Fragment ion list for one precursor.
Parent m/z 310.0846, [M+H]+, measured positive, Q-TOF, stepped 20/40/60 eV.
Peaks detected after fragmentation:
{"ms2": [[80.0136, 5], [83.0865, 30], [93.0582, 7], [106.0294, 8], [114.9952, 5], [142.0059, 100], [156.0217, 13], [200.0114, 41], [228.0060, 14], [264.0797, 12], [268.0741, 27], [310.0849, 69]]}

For [M+H]+ the neutral molecule weighs 310.0846 - 1.0073 = 309.0773.
Elemental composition C15H16ClNO4 (+1.7 ppm, RDBE 8), picked from 56 formulas within 10 ppm.
Assign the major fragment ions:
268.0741 C13H15ClNO3+, loss of C2H2O
264.0797 C14H15ClNO2+, loss of formic acid (or H2O + CO) (CH2O2)
228.0060 C9H7ClNO4+, loss of C6H10
200.0114 C8H7ClNO3+, loss of C7H10O
156.0217 C7H7ClNO+, loss of C8H10O3
142.0059 C6H5ClNO+, loss of C9H12O3
106.0294 C6H4NO+, loss of C9H13ClO3
93.0582 C6H7N+, loss of C9H10ClO4
83.0865 C6H11+, loss of C9H6ClNO4
Pieces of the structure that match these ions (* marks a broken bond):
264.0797 *COc1ccc(NC(=O)CC2C=CCC2)cc1Cl
228.0060 *C(=O)Nc1ccc(OCC(=O)O)c(Cl)c1
200.0114 *Nc1ccc(OCC(=O)O)c(Cl)c1
156.0217 *COc1ccc(N*)cc1Cl
Spectrum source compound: O=C(O)COc1ccc(NC(=O)CC2C=CCC2)cc1Cl, C15H16ClNO4.
